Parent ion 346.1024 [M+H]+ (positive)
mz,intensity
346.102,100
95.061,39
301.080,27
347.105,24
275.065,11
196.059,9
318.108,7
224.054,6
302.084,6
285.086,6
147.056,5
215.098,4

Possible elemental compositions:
C17H16FN3O2S (+1.2 ppm), C16H18ClF2NO3 (+2.3 ppm), C8H16F5N3O6 (-2.3 ppm), C19H17ClFNO2 (+5.6 ppm); 81 CHNOPSFCl formulas within 10 ppm
Elemental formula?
C17H16FN3O2S
What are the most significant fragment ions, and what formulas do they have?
301.080 C16H14FN2OS+; 196.059 C10H11FNS+; 95.061 C5H7N2+
2D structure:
O=C(Nc1ccccn1)C1CSC(Cc2ccccc2F)C(=O)N1
Instrument:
Bruker timsTOF Pro 2
CE:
20 eV
CCS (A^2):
181.0
